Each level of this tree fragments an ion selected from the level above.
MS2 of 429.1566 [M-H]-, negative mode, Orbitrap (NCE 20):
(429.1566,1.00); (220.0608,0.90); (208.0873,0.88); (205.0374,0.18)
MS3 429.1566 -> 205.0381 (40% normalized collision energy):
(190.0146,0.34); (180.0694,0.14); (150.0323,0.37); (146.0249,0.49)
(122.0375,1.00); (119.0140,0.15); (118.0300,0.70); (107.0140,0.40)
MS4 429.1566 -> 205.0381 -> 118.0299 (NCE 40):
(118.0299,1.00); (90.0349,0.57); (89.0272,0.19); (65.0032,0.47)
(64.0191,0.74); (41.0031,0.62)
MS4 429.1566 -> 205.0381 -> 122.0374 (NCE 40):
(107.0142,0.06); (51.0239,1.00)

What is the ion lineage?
C24H21N4O4- -(C14H14N3)-> C10H7NO4- -(C3H3O3)-> C7H4NO-
C24H21N4O4- -(C14H14N3)-> C10H7NO4- -(C3HNO2)-> C7H6O2-
FORMULA: C24H22N4O4
SMILES: COc1ccc(C(=O)NCC(=O)Nc2ccc(-n3cnc4ccccc43)cc2)cc1OC
